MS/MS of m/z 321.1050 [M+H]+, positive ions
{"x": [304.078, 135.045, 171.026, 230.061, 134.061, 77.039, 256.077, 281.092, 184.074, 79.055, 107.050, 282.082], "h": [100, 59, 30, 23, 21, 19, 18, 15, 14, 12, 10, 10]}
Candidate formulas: C16H14F2N2O3 (+1.5 ppm), C9H21ClN2O8 (-2.9 ppm), C13H21ClN2O3S (+4.9 ppm), C22H12N2O (+8.6 ppm); 72 CHNOPSFCl formulas within 10 ppm
Give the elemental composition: C16H14F2N2O3
Signature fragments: 77.039 = phenyl
Proposed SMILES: c1(C(N)=O)cccc(CNC(=O)c2cccc(OC(F)F)c2)c1
Instrument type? Bruker timsTOF Pro 2
Energy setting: stepped 20/40/60 eV
CCS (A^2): 176.9
